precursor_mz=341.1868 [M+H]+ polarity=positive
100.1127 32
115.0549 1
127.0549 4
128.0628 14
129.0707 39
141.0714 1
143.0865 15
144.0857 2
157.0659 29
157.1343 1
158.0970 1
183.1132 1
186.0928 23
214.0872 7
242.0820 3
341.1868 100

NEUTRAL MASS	340.1787
FORMULA	C20H24N2O3
FRAGMENTS	214.0872 C13H12NO2+, 186.0928 C12H12NO+, 157.0659 C11H9O+, 143.0865 C11H11+, 129.0707 C10H9+, 128.0628 C10H8+, 127.0549 C10H7+, 100.1127 C6H14N+
RDBE	10
SMILES	CC1CCN(C(=O)CN2C(=O)CC3(CCc4ccccc43)C2=O)CC1
INSTRUMENT	Bruker timsTOF Pro 2
COLLISION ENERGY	20/40/60 eV combined
CCS	180.4
